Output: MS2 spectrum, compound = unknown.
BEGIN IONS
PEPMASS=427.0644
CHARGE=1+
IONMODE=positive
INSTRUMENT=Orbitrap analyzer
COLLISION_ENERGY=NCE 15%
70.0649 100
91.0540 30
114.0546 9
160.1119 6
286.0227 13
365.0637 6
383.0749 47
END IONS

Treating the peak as [M+H]+ leaves a neutral of 427.0644 - 1.0073 = 426.0571 Da.
The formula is C21H19BrN2O3 (-1.8 ppm, RDBE 13).
Diagnostic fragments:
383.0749 C20H20BrN2O+, loss of carbon dioxide (CO2)
160.1119 C11H14N+, loss of C10H6BrNO3
114.0546 C5H8NO2+, loss of C16H12BrNO
91.0540 C7H7+, loss of C14H13BrN2O3; benzyl/tropylium
70.0649 C4H8N+, loss of C17H12BrNO3; pyrrolinium (proline/pyrrolidine immonium)
Our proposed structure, O=C(c1c[nH]c2ccc(Br)cc12)C1CCCN1C(=O)OCc1ccccc1, matches the formula C21H19BrN2O3.
Configuration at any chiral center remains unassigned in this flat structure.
